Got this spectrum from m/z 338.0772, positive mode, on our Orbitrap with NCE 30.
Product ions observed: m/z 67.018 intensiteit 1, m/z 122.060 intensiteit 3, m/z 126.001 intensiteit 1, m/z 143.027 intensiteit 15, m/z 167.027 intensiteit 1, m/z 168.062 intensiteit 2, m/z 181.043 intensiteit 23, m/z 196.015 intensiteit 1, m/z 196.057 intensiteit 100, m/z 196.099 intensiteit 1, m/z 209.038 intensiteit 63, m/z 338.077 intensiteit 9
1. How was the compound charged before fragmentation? [M+H]+
2. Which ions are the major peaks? 209.038 C9H9N2O2S+; 196.057 C10H8F2NO+; 181.043 C8H9N2OS+
3. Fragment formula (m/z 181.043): C8H9N2OS+
4. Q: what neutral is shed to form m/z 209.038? C6H5F2N
5. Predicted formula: C15H13F2N3O2S
6. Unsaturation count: 10
7. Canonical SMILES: c12nc(C)cc(=O)n1C(CC(=O)Nc1ccc(F)c(F)c1)CS2
